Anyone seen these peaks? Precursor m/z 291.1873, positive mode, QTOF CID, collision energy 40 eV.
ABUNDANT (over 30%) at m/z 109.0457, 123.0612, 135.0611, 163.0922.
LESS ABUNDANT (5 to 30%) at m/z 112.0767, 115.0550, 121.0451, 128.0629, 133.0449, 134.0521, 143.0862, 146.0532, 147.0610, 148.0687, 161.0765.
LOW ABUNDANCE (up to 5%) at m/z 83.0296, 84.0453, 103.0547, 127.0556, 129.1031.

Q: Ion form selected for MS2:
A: [M+H]+
Q: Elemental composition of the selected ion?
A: C17H24FN2O+
Q: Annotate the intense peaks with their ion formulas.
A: 163.0922 C11H12F+, 148.0687 C10H9F+, 135.0611 C9H8F+, 123.0612 C8H8F+, 109.0457 C7H6F+
Q: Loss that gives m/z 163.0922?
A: C6H12N2O
Q: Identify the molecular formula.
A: C17H23FN2O
Q: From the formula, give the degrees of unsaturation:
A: 7
Q: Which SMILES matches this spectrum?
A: N(CCC1CCC(=O)N1)C1CC(C)(c2ccc(F)cc2)C1
